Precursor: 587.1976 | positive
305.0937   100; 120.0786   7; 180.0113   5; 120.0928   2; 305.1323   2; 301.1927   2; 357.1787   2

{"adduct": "[2M+Na]+", "neutral_mass": "282.1038", "formula": "C13H18N2O3S", "precursor_ion": "C26H36N4NaO6S2+", "name": "1-(2-ethyl-1,3-thiazole-5-amido)cyclohexane-1-carboxylic acid", "smiles": "CCc1ncc(C(=O)NC2(C(=O)O)CCCCC2)s1", "instrument": "Bruker timsTOF Pro 2", "collision_energy": "40 eV", "ccs": "243.3"}
